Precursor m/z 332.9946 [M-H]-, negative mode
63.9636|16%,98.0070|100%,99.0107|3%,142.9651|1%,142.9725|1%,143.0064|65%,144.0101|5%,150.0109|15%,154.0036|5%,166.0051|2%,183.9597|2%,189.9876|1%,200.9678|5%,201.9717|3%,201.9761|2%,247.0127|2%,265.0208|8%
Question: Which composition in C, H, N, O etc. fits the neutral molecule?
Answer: C12H12ClFN2O2S2
Question: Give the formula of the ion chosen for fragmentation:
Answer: C12H11ClFN2O2S2-
Question: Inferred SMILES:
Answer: Cc1cnc(CNS(=O)(=O)Cc2cc(Cl)ccc2F)s1
Question: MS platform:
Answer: Bruker timsTOF Pro 2
Question: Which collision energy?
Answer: 40 eV
Question: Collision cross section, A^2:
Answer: 171.5
